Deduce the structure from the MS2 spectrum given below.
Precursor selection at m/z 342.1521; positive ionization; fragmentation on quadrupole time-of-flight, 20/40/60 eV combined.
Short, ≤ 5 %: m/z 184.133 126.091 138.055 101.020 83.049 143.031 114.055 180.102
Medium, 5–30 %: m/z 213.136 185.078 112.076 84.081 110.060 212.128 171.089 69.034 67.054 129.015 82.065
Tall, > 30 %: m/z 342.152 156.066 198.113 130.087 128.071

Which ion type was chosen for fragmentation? [M+H]+
Formula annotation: C17H21F2NO4
Q: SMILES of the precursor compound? CC(C)C(Oc1ccc(F)cc1F)C(=O)N1CCC(C(=O)O)CC1
